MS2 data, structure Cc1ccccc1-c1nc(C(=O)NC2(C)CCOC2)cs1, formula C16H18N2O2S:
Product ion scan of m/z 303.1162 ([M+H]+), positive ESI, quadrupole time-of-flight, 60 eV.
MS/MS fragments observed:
# intense (>30%)
116.050 117.058 130.066 134.019 140.051 147.027 174.038 [C10H8NS+] 202.033 [C11H8NOS+]
# moderate (5-30%)
115.055 118.065 141.058 173.031 [C10H7NS+]
CCS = 171.2
